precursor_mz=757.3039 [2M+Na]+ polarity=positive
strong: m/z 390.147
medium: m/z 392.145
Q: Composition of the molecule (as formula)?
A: C17H25N3O4S
Q: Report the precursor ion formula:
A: C34H50N6NaO8S2+
Q: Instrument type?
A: Bruker timsTOF Pro 2
Q: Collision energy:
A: 40 eV
Q: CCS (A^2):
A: 270.7
